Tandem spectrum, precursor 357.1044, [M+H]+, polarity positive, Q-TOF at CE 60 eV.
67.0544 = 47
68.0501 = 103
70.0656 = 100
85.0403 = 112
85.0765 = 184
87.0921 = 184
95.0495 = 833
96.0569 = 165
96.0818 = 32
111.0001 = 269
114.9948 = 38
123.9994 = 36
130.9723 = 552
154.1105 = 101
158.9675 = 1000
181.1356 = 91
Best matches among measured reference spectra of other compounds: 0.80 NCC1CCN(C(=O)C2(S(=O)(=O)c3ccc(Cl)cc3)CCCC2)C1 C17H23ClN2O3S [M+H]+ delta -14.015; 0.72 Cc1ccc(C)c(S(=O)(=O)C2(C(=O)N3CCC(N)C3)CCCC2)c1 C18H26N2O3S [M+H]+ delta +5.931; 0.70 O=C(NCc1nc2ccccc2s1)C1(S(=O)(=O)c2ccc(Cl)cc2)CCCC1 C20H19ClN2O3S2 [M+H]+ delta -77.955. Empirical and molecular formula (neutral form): C16H21ClN2O3S. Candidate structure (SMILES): NC1CCN(C(=O)C2(S(=O)(=O)c3ccc(Cl)cc3)CCCC2)C1.
